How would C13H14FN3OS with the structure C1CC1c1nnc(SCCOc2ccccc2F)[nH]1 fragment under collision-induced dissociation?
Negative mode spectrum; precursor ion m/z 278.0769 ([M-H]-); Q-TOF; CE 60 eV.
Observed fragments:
111.0256 | 100 C6H4FO- / 91.0187 | 25 C6H3O- / 108.0576 | 2
